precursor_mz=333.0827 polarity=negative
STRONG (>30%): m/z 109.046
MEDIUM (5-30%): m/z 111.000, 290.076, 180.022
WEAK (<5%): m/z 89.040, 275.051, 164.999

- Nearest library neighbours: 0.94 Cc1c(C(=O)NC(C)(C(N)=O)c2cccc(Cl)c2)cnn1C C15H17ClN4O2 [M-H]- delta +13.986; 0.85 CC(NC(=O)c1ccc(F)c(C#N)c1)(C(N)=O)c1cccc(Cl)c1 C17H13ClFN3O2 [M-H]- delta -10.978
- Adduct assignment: [M-H]-
- What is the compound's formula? C17H16ClFN2O2
- What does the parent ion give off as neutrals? CHNO (isocyanic acid) to 290.076
- Calc. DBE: 10
- Give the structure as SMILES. Cc1ccc(F)cc1C(=O)NC(C)(C(N)=O)c1cccc(Cl)c1
- Instrument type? Bruker timsTOF Pro 2
- Which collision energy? 40 eV
- CCS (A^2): 176.6
